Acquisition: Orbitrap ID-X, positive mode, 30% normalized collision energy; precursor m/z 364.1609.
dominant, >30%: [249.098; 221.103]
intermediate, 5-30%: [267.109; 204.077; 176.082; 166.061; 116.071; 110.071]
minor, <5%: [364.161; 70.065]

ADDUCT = [M+H]+
FORMULA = C16H21N5O5
FRAGMENTS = 249.098 C11H13N4O3+, 221.103 C10H13N4O2+, 176.082 C9H10N3O+, 116.071 C5H10NO2+, 110.071 C5H8N3+
DIAGNOSTIC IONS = 110.071 = histidine immonium; 70.065 = pyrrolinium (proline/pyrrolidine immonium)
CLASS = Organic Polymers > Polypeptides
NAME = Pglu-his-pro
SMILES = O=C1CCC(C(=O)NC(Cc2cnc[nH]2)C(=O)N2CCCC2C(=O)O)N1
